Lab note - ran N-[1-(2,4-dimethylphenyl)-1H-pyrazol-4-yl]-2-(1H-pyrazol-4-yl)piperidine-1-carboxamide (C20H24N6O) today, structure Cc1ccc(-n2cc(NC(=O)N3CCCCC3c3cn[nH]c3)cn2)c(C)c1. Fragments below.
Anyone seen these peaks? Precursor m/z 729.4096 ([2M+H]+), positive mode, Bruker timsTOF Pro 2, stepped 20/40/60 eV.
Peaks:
Mass Abund assignment
144.081 5
152.118 31 C8H14N3+
171.090 5 C11H11N2+
188.118 9 C11H14N3+
214.098 100 C12H12N3O+
365.209 92 C20H25N6O+
